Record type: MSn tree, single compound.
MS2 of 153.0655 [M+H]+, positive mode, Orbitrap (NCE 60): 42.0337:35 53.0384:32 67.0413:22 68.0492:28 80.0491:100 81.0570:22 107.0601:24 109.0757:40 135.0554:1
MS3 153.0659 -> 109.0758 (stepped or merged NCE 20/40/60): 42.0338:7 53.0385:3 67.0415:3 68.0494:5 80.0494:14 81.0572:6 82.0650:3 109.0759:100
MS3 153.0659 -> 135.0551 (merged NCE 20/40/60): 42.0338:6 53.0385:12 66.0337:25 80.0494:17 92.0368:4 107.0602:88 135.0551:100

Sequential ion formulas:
C7H9N2O2+ -(CO2)-> C6H9N2+
C7H9N2O2+ -(H2O)-> C7H7N2O+
Question: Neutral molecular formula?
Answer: C7H8N2O2
Question: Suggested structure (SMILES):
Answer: Cc1cc(C(=O)O)c(C)nn1
